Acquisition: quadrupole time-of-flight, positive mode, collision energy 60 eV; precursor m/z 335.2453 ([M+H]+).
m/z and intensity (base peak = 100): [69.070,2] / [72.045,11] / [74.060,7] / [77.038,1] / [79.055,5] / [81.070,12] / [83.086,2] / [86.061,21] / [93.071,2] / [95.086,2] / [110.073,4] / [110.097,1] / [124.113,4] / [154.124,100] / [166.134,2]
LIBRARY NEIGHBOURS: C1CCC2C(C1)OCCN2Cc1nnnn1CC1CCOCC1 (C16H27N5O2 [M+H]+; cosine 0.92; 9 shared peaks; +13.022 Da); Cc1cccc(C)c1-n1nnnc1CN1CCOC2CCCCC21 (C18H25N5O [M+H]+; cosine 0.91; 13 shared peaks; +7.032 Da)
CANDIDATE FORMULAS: C17H35ClN2O2 (-2.0 ppm), C18H30N4O2 (+3.4 ppm), C13H28F2N8 (-7.4 ppm); 12 CHNOPSFCl formulas within 10 ppm
FORMULA: C18H30N4O2
FRAGMENTS: 154.124 C9H16NO+, 86.061 C4H8NO+, 81.070 C6H9+, 74.060 C3H8NO+, 72.045 C3H6NO+
SMILES: N1(CC(=O)Nc2cc(C(C)(C)C)nn2C)CCOC2CCCCC21
